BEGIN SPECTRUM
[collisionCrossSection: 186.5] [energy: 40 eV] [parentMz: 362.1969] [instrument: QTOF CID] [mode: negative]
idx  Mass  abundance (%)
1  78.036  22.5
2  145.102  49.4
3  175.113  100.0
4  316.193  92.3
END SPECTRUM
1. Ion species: [M+HCOO]-
2. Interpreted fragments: 316.193 C19H26NO3-, 175.113 C12H15O-, 145.102 C11H13-
3. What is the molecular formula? C19H27NO3
4. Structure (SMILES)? Cc1ccccc1C1(CNC(=O)C2(O)CCCC2)CCOCC1
5. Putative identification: 1-hydroxy-N-{[4-(2-methylphenyl)oxan-4-yl]methyl}cyclopentane-1-carboxamide
